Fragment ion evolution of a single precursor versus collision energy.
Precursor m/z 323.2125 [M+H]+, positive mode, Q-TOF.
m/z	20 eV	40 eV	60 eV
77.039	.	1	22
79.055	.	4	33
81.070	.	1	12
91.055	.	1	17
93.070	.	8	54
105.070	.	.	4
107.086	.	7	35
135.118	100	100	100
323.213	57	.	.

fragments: 135.118 C10H15+; 107.086 C8H11+; 93.070 C7H9+; 81.070 C6H9+; 79.055 C6H7+; 77.039 C6H5+
formula: C21H26N2O
smiles: O=C(CCn1ccc2ccccc21)NC12CC3CC(CC(C3)C1)C2
